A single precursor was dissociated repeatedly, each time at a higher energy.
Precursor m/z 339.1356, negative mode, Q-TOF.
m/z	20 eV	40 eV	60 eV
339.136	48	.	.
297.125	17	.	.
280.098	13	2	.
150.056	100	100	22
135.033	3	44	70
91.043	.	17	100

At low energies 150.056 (C8H8NO2-) dominates the spectrum; 91.043 (C6H5N-) does so at high energies.
1. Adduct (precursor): [M-H]-
2. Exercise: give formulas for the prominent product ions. 297.125 C17H17N2O3-; 280.098 C17H14NO3-; 150.056 C8H8NO2-; 135.033 C7H5NO2-; 91.043 C6H5N-
3. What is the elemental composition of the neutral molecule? C19H20N2O4
4. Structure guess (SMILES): COC(=O)c1ccc(NC(=O)CC(NC(C)=O)c2ccccc2)cc1
